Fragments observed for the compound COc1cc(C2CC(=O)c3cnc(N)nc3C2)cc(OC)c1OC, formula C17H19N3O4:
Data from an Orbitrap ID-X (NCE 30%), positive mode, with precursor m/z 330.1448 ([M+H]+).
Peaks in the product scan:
mz,intensity
162.0656,100
136.0501,44
330.1446,36
134.0709,29
221.0806,21
110.0706,19
